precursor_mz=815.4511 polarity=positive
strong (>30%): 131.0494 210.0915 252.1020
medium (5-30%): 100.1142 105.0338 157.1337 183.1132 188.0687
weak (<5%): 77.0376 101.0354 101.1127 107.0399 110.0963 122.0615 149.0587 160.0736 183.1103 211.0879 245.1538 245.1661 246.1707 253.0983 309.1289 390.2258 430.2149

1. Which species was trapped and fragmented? [2M+H]+
2. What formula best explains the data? C24H29N3O3
3. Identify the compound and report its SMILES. N(CC(=O)NC1CCCCC1)C(=O)CC(NC(=O)c1ccccc1)c1ccccc1
4. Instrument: Bruker timsTOF Pro 2
5. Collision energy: 60 eV
6. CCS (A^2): 283.5
